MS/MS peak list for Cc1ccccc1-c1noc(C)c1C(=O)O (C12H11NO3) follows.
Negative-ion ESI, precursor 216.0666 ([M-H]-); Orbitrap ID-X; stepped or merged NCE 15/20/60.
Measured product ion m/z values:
strong (>30%): 130.0657 [C9H8N-]
medium (5-30%): 129.0581 [C9H7N-] 172.0762 [C11H10NO-] 216.0659 [C12H10NO3-]
